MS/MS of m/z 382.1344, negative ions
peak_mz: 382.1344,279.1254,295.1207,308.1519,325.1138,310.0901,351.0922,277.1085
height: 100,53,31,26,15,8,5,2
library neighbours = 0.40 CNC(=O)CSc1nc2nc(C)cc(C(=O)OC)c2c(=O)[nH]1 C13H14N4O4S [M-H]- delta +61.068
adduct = [M-H]-
candidate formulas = C19H21N5O2S (+0.2 ppm), C14H22ClN9S (+2.4 ppm), C18H23ClF5N (-5.9 ppm); 101 CHNOPSFCl formulas within 10 ppm
formula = C19H21N5O2S
fragments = 351.0922 C18H15N4O2S-; 325.1138 C17H17N4OS-; 279.1254 C16H15N4O-
smiles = C1CCCn2c(SCC(=O)NC)nc3nn(-c4ccccc4)c(=O)c-3c2C1
instrument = Bruker timsTOF Pro 2
collision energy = 20 eV
ccs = 195.8
